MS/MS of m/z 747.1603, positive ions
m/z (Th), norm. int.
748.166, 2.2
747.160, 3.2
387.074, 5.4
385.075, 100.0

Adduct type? [2M+Na]+
Monoisotopic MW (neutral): 362.0856
MolecularFormula: C18H19ClN2O2S
Which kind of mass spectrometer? Bruker timsTOF Pro 2
CE: 20 eV
CCS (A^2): 262.2
